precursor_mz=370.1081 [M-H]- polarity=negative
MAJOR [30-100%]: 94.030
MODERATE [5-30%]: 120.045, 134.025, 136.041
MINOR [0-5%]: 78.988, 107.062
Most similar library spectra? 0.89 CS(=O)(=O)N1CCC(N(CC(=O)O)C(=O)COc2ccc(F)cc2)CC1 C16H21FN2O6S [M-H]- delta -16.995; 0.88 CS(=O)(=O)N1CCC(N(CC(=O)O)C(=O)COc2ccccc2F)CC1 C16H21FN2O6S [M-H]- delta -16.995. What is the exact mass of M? 371.1151. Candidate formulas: C15H21N3O6S (+0.7 ppm), C9H19F5N5O3P (+2.2 ppm), C12H22F5NO4S (-9.7 ppm); 106 CHNOPSFCl formulas within 10 ppm. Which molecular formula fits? C15H21N3O6S. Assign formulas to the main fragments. 136.041 C7H6NO2-; 134.025 C7H4NO2-; 94.030 C5H4NO-. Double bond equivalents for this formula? 7. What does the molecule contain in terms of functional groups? carboxylic acid, amide, sulfonamide, pyridine, piperidine. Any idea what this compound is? 2-[N-(1-methanesulfonylpiperidin-4-yl)-2-(pyridin-3-yloxy)acetamido]acetic acid. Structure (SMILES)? CS(=O)(=O)N1CCC(N(CC(=O)O)C(=O)COc2cccnc2)CC1. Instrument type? Bruker timsTOF Pro 2. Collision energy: 40 eV. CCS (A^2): 182.1.
